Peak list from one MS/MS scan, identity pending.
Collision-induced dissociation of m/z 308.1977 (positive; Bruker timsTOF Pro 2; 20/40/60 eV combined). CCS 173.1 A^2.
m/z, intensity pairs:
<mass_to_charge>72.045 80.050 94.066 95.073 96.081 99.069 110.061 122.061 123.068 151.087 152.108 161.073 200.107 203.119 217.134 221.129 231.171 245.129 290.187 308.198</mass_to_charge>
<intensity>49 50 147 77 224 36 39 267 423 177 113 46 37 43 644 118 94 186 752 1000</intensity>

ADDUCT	[M+H]+
NEUTRAL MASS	307.1896
PRECURSOR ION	C16H26N3O3+
FRAGMENTS	290.187 C16H24N3O2+, 217.134 C13H17N2O+, 123.068 C7H9NO+, 122.061 C7H8NO+, 96.081 C6H10N+
NEUTRAL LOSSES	H2O (water) to 290.187
FORMULA	C16H25N3O3
RDBE	6
SMILES	COc1ccnc(CN2CCCC(O)(CC(=O)N(C)C)C2)c1
